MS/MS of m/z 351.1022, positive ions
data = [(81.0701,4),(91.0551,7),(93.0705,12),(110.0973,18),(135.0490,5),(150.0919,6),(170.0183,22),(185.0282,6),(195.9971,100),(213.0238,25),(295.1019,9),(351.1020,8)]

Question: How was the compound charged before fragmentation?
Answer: [M+H]+
Question: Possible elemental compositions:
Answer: C16H16ClFN4O2 (+1.0 ppm), C10H18ClF3N4O4 (-5.6 ppm), C9H18F4N6S2 (-6.1 ppm), C12H12ClFN10 (+8.6 ppm); 112 CHNOPSFCl formulas within 10 ppm
Question: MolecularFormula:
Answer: C16H16ClFN4O2
Question: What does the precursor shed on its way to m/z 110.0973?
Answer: C9H5ClFN3O2
Question: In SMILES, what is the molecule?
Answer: Fc1c(Cl)cccc1-n1cc(C(=O)NC2CC(O)C23CCC3)nn1
Question: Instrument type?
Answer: Bruker timsTOF Pro 2
Question: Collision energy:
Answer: 20 eV
Question: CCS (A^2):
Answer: 184.2
